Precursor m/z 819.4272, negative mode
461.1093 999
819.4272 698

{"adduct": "[M+Cl]-", "formula": "C41H68O14", "class": "Lipids and lipid-like molecules / Steroids and steroid derivatives", "smiles": "CC(C)(OC1OC(CO)C(O)C(O)C1O)C1CCC(C)(C2C(O)CC3(C)C4CC(O)C5C(C)(C)C(OC6OCC(O)C(O)C6O)CCC56CC46CCC23C)O1", "name": "Isoastragaloside IV", "main_family": "Fabaceae", "instrument": "Orbitrap ID-X", "collision_energy": "NCE 20%"}
